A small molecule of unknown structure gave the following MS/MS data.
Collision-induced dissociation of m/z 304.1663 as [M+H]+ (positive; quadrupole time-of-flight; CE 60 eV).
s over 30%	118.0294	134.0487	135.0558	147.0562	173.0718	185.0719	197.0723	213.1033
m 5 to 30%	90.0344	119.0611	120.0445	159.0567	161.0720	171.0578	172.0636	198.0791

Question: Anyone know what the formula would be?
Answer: C16H21N3O3
Question: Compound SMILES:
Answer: CN(C)C(=O)CC1(O)CCCN(c2nccc3occc23)C1
